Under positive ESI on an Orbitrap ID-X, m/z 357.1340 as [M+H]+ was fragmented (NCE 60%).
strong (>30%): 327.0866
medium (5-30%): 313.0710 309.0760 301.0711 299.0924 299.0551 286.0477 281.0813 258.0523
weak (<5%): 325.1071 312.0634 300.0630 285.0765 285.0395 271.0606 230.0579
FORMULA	C20H20O6
RDBE	11
CLASS	Phenalenones
GROUPS	ketone; phenol; methoxy; benzene ring
NAME	(+/-)-Deoxyherqueinone
SMILES	COC1=C(O)c2c(O)c3c(c4c(C)cc(O)c(c24)C1=O)OC(C)C3(C)C
